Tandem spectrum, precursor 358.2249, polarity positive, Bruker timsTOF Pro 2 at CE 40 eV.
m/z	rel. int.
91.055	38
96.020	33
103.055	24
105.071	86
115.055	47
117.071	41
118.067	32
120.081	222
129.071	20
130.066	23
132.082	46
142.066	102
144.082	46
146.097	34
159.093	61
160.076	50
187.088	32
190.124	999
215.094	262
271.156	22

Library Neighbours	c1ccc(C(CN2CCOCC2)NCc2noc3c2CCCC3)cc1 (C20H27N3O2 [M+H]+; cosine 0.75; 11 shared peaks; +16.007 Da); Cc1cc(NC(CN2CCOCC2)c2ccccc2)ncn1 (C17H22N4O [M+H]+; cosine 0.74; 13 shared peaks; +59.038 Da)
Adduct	[M+H]+
Formula	C19H27N5O2
Smiles	CC(C)(C)n1cc(C(=O)NC(CN2CCOCC2)c2ccccc2)nn1
